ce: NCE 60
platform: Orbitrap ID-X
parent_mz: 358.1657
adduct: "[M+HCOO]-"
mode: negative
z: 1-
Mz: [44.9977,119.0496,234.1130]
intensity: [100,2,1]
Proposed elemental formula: C19H23NO3. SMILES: COc1ccc(CCC(=O)NCC(C)(O)c2ccccc2)cc1.
